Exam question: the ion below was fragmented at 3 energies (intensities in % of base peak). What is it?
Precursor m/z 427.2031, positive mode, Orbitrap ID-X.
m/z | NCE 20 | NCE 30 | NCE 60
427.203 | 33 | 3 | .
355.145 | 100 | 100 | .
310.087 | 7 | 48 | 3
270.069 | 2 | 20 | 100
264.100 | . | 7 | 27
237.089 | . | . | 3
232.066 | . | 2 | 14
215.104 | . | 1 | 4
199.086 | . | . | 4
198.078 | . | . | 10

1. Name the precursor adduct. [M+H]+
2. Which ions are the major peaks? 355.145 C16H19N8S+; 310.087 C14H12N7S+; 232.066 C10H10N5S+
3. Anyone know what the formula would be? C20H26N8OS
4. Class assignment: Organoheterocyclic compounds / Imidazopyrazines
5. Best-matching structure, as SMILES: CCN(Cc1cc(Nc2nc(C)cn3c(-c4cn[nH]c4)cnc23)sn1)C(C)(C)CO
